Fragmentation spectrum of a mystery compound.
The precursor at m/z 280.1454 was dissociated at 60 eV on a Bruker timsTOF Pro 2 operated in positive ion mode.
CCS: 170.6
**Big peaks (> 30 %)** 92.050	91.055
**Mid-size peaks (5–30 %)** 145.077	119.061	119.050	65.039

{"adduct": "[M+H]+", "formula": "C17H17N3O", "smiles": "c1cc(C(=O)NC(C)c2nc3ccccc3[nH]2)ccc1C"}
